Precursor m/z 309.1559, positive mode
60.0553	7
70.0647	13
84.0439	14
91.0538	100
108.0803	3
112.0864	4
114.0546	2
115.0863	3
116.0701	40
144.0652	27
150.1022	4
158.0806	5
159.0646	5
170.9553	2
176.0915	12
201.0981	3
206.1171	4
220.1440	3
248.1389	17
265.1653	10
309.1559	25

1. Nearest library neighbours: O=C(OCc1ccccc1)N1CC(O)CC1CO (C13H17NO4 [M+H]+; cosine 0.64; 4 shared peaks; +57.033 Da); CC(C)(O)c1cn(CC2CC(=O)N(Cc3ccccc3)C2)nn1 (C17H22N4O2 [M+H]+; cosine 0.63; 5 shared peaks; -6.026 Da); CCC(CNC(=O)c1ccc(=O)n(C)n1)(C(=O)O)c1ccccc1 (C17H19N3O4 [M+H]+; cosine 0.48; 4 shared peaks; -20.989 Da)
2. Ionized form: [M+H]+
3. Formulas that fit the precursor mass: C14H20N4O4 (+0.5 ppm), C15H16N8 (-3.8 ppm), C16H27Cl2F (+4.0 ppm), C17H19F3N2 (-4.6 ppm), C9H20F4N4O3 (+4.8 ppm); 14 CHNOPSFCl formulas within 5 ppm
4. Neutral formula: C14H20N4O4
5. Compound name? (2S)-5-carbamimidamido-2-(phenylmethoxycarbonylamino)pentanoic acid
6. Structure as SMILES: NC(N)=NCCCC(NC(=O)OCc1ccccc1)C(=O)O
7. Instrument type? Orbitrap ID-X
8. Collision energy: 30% (normalized)
